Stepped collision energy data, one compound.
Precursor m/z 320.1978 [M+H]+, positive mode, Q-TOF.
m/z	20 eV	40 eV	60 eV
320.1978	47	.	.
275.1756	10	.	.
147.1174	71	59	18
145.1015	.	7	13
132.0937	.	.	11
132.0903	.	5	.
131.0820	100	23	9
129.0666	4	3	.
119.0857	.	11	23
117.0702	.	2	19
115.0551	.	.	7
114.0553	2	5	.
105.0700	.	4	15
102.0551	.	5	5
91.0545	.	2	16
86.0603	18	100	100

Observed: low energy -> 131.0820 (C5H11N2O2+) base peak; high energy -> 86.0603 (C4H8NO+) base peak.
FORMULA	C17H25N3O3
SMILES	Cc1cc(C)c(CCNC(=O)N2CCOC(C(N)=O)C2)c(C)c1
